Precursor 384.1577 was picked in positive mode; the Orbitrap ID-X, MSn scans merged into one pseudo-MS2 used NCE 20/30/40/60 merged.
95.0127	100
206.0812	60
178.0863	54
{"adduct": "[M+H]+", "formula": "C17H25N3O5S", "fragments": "206.0812 C11H12NO3+, 178.0863 C10H12NO2+, 95.0127 C5H3O2+", "smiles": "O=C(NCCN1CCS(=O)(=O)CC1)C1CCCCN1C(=O)c1ccco1"}
